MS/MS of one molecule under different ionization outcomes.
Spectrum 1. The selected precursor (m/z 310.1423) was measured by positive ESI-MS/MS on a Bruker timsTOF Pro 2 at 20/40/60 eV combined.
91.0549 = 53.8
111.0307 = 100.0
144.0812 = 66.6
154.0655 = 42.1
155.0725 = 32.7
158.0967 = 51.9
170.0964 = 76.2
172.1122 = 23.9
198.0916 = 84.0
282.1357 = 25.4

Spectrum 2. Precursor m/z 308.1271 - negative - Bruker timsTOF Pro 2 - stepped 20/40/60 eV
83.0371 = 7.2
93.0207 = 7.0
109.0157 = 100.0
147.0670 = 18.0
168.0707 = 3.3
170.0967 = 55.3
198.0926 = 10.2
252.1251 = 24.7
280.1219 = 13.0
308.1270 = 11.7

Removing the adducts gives 309.1350 from 310.1423 as [M+H]+; 309.1344 from 308.1271 as [M-H]-.
1. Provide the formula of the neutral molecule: C15H15N7O
2. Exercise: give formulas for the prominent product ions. from the [M+H]+ precursor, 111.0307 C3H3N4O+, 91.0549 C7H7+
3. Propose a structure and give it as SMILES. Cc1ccc(-n2nnc(C(=O)Nc3nnc[nH]3)c2C2CC2)cc1
